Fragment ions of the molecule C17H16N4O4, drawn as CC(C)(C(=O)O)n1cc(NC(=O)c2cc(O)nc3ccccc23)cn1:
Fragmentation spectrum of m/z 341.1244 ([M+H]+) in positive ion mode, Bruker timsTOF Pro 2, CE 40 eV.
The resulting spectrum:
1) (255.0881,1000) C13H11N4O2+
2) (172.0398,761) C10H6NO2+
3) (144.0448,440) C9H6NO+
4) (295.1197,401) C16H15N4O2+
5) (116.0498,242) C8H6N+
6) (237.0771,92) C13H9N4O+
7) (227.0932,73) C12H11N4O+
8) (110.0350,41) C4H4N3O+
9) (128.0500,35) C9H6N+
10) (238.0615,32) C13H8N3O2+
Ion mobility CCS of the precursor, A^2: 173.1
